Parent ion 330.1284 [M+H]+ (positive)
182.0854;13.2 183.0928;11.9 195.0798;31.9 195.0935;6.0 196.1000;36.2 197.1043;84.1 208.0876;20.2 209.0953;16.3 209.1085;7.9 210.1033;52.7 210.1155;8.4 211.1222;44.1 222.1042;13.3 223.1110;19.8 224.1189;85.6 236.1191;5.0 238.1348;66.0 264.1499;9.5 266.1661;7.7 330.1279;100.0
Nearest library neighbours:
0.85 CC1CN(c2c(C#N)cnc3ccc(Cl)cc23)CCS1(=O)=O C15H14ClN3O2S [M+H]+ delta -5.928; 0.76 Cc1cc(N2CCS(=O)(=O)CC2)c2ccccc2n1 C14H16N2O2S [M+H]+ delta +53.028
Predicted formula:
C17H19N3O2S
Product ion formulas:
238.1348 C15H16N3+, 224.1189 C14H14N3+, 222.1042 C14H12N3+, 211.1222 C14H15N2+, 210.1033 C13H12N3+, 208.0876 C13H10N3+, 196.1000 C13H12N2+, 182.0854 C12H10N2+
Neutral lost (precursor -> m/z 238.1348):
C2H4O2S
Count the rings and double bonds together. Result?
10
Annotated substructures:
sulfone; nitrile; benzene ring; pyridine
Inferred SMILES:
Cc1cc(C)c2ncc(C#N)c(N3CCS(=O)(=O)C(C)C3)c2c1
Molecule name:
6,8-dimethyl-4-(2-methyl-1,1-dioxo-1lambda6-thiomorpholin-4-yl)quinoline-3-carbonitrile
Instrument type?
Bruker timsTOF Pro 2
Energy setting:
40 eV
